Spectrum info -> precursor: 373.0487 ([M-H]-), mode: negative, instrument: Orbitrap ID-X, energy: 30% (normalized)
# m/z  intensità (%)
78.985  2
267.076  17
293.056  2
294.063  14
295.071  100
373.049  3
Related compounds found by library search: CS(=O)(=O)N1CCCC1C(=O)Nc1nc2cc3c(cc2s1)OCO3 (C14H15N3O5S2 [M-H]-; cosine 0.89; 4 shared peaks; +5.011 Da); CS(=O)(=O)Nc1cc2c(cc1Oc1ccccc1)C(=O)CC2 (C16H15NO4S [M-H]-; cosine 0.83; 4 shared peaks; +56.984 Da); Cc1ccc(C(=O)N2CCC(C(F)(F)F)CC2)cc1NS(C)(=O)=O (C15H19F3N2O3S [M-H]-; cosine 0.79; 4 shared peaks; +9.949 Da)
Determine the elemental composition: C17H14N2O6S
Note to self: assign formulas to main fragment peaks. 295.071 C16H11N2O4-, 294.063 C16H10N2O4-, 267.076 C15H11N2O3-
What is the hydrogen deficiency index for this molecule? 12
Can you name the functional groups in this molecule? aniline nitrogen; sulfonamide; benzene ring
Name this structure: Iguratimod
Structure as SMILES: CS(=O)(=O)Nc1cc2occ(NC=O)c(=O)c2cc1Oc1ccccc1
